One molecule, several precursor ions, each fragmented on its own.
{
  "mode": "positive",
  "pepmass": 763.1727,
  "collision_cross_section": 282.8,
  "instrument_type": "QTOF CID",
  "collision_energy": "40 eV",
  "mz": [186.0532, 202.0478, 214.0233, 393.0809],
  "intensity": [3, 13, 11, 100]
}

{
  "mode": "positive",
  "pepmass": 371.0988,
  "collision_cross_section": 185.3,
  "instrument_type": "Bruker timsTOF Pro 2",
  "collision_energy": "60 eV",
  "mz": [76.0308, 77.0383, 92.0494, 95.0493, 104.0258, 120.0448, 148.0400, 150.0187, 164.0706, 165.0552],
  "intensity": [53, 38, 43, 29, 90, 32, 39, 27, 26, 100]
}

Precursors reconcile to 370.0917 from 763.1727 as [2M+Na]+; 370.0915 from 371.0988 as [M+H]+.
formula	C17H14N4O6
fragments	from the [2M+Na]+ precursor, 393.0809 C17H14N4NaO6+
smiles	COc1ccc(-c2nonc2NC(=O)c2cccc([N+](=O)[O-])c2)cc1OC
name	N-[4-(3,4-dimethoxyphenyl)-1,2,5-oxadiazol-3-yl]-3-nitrobenzamide
